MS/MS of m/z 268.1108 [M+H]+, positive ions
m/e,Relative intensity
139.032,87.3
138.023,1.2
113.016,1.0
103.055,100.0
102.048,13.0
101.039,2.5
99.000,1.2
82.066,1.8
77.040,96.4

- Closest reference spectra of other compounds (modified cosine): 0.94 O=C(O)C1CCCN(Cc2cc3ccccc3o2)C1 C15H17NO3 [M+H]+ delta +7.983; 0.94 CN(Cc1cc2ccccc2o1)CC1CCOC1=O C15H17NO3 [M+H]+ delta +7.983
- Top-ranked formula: C14H18ClNO2
- Which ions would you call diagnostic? 77.040 = phenyl
- Best-matching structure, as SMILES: Cc1ccc(CN2CCC(C(=O)O)CC2)cc1Cl
- Instrument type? Bruker timsTOF Pro 2
- CE: 60 eV
- CCS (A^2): 162.1
